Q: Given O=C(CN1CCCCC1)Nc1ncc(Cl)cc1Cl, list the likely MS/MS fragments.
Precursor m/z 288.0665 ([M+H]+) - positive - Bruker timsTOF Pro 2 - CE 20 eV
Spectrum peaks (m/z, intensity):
86.0963,6
98.0967,100
126.0917,9
202.9780,34
288.0672,57
